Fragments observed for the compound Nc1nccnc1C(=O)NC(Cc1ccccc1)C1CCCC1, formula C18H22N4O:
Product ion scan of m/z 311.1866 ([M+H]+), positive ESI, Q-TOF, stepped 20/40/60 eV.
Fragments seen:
- 91.055 | 44 = C7H7+
- 94.041 | 24 = C4H4N3+
- 105.071 | 4 = C8H9+
- 122.036 | 14 = C5H4N3O+
- 139.062 | 12 = C5H7N4O+
- 151.062 | 5 = C6H7N4O+
- 311.187 | 100 = C18H23N4O+
CCS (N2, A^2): 180.1
